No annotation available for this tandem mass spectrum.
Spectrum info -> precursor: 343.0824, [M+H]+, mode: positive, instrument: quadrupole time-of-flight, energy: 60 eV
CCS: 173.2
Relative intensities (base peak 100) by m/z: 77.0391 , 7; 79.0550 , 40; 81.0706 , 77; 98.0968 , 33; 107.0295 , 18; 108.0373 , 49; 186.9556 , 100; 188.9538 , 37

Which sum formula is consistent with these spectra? C15H20BrFN2O
What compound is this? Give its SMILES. CC(=O)NC1CCC(NCc2cc(F)cc(Br)c2)CC1
Molecule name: N-(4-{[(3-bromo-5-fluorophenyl)methyl]amino}cyclohexyl)acetamide
